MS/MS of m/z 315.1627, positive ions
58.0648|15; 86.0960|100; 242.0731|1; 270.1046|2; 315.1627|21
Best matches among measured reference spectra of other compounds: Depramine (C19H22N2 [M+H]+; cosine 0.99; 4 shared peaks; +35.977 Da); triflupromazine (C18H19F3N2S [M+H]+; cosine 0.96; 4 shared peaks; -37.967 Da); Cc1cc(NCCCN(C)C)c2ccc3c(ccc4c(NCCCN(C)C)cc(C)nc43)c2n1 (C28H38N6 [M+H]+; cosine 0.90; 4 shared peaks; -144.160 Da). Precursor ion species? [M+H]+. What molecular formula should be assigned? C19H23ClN2. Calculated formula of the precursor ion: C19H24ClN2+. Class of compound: Benzazepines / Dibenzazepines. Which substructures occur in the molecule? tertiary amine, aniline nitrogen, benzene ring, aryl chloride. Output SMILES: CN(C)CCCN1c2ccccc2CCc2ccc(Cl)cc21. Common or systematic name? clomipramine. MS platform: Orbitrap ID-X. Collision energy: NCE 20%.
